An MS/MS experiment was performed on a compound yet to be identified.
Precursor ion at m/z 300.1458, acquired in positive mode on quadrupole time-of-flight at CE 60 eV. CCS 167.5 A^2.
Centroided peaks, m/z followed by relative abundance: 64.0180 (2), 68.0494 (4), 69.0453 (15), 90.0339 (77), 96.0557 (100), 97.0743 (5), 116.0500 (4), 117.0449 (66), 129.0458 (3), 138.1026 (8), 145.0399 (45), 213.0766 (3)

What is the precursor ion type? [M+H]+. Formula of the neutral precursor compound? C15H17N5O2. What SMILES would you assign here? CCCn1c(C)nnc1COC(=O)c1cccc2cn[nH]c12.
